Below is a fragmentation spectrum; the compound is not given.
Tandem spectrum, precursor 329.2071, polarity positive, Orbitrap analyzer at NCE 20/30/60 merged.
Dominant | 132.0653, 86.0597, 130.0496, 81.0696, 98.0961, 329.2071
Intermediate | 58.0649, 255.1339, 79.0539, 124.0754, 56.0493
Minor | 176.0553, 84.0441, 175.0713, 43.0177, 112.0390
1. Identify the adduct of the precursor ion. [M+H]+
2. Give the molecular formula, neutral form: C16H28N2O5
3. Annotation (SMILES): C1(C)(C)C(NC(=O)N2CCOC(C(=O)O)C2)CC1OCCCC
